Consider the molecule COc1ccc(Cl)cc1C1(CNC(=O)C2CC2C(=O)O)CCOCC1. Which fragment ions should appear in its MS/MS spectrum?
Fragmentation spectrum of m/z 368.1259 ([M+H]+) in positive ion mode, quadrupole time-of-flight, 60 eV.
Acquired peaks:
- 186.1050 : 157
- 171.0810 : 540
- 160.0879 : 205
- 159.0803 : 381
- 158.0737 : 356
- 155.0263 : 375
- 145.0652 : 185
- 143.0864 : 209
- 128.0633 : 172
- 125.0161 : 999
- 115.0546 : 126
- 113.0245 : 425
- 112.0401 : 203
- 91.0548 : 158
Collision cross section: 187.0
